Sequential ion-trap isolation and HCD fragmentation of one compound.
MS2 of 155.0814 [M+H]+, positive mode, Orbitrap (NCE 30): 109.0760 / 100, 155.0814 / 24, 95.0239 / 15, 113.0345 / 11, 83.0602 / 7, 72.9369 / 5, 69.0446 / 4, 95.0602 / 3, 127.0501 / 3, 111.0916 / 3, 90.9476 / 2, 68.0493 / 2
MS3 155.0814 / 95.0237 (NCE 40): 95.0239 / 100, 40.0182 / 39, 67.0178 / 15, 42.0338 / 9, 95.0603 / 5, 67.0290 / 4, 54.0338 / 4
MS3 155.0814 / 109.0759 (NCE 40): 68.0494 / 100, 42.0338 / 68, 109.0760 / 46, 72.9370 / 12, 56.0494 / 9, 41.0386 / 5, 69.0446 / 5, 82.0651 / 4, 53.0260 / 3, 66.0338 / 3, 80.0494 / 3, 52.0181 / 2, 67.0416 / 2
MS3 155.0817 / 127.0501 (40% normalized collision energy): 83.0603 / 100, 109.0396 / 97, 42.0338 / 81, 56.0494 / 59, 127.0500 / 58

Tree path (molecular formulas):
C7H11N2O2+, minus C3H8O gives C4H3N2O+
C7H11N2O2+, minus CH2O2 gives C6H9N2+
C7H11N2O2+, minus C2H4 gives C5H7N2O2+
- what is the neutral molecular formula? C7H10N2O2
- Chemical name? (1,3-dimethyl-1H-pyrazol-4-yl)acetic acid
- Structure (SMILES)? c1(C)nn(C)cc1CC(=O)O
